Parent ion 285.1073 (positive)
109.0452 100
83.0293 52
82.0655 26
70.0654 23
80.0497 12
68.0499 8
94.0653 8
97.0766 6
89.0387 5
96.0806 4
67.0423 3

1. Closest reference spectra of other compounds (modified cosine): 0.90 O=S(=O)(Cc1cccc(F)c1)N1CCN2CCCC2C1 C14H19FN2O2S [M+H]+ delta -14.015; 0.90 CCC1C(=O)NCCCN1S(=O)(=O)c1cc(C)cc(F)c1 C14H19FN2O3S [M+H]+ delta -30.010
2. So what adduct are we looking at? [M+H-H2O]+
3. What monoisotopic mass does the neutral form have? 302.1100
4. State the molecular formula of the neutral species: C13H19FN2O3S
5. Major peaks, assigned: 109.0452 C7H6F+; 97.0766 C5H9N2+; 94.0653 C6H8N+; 89.0387 C7H5+; 82.0655 C5H8N+; 80.0497 C5H6N+; 70.0654 C4H8N+; 68.0499 C4H6N+
6. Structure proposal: Cc1cc(F)ccc1S(=O)(=O)N1CCC(O)(CN)CC1
7. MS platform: Bruker timsTOF Pro 2
8. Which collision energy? 60 eV
9. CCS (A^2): 161.2
